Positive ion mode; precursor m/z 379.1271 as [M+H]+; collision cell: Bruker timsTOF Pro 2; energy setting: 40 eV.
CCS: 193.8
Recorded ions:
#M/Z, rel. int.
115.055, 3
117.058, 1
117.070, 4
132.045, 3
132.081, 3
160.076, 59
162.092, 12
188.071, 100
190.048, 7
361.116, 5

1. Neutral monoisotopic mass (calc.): 378.1191
2. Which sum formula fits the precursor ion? C19H18F3N2O3+
3. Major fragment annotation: 190.048 C8H7F3NO+; 162.092 C10H12NO+; 160.076 C10H10NO+
4. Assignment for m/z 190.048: C8H7F3NO+
5. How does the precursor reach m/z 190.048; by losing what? C11H11NO2
6. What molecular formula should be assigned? C19H17F3N2O3
7. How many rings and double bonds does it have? 11
8. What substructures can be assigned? amide, lactam, benzene ring, trifluoromethyl
9. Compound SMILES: O=C(Nc1ccc(OCC(F)(F)F)cc1)c1cccc(N2CCCC2=O)c1
